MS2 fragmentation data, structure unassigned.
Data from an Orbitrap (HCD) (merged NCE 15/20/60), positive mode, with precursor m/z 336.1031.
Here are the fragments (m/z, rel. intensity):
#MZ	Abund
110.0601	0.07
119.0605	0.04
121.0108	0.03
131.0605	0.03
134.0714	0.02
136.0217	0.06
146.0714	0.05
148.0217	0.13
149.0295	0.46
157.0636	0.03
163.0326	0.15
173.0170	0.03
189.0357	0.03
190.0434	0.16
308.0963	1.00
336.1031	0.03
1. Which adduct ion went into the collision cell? [M+H]+
2. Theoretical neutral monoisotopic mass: 335.0953
3. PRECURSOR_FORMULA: C16H14N7S+
4. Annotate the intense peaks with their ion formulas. 190.0434 C9H8N3S+
5. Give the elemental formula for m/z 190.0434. C9H8N3S+
6. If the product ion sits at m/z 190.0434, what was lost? C7H6N4
7. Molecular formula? C16H13N7S
8. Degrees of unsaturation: 14
9. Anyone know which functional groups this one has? benzene ring, pyridine, thiazole
10. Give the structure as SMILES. Cc1cccnc1Nc1nc(-c2cccc(-n3cnnn3)c2)cs1
